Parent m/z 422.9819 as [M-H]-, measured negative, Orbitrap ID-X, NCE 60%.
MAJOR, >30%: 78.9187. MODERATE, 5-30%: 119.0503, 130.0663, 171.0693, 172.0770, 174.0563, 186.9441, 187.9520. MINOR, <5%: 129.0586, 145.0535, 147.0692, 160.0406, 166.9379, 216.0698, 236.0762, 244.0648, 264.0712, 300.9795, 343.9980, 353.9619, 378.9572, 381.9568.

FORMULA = C17H14BrFN2O3S
GROUPS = aniline nitrogen; sulfonamide; benzene ring; aryl fluoride; aryl bromide
NAME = N-(4-BROMO-2-FLUOROPHENYL)-4-(3,5-DIMETHYL-1,2-OXAZOL-4-YL)BENZENE-1-SULFONAMIDE
SMILES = c1(NS(=O)(=O)c2ccc(-c3c(C)noc3C)cc2)ccc(Br)cc1F
